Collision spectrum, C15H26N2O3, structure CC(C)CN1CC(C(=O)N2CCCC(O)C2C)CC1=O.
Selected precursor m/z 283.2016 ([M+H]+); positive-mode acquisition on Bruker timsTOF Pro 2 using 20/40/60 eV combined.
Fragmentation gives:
{[283.202,81%],[198.113,87%],[180.101,14%],[116.107,14%],[98.096,35%],[86.096,100%],[84.045,5%],[81.070,10%]}
